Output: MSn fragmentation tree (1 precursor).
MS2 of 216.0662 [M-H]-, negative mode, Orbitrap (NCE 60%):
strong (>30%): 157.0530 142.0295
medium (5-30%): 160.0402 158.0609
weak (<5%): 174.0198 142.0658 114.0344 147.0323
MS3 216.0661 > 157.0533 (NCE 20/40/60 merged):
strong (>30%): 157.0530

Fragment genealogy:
C12H10NO3- -(C2H3O2)-> C10H7NO-
Formula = C12H11NO3
Smiles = COc1ccc2nc(C)cc(C(=O)O)c2c1
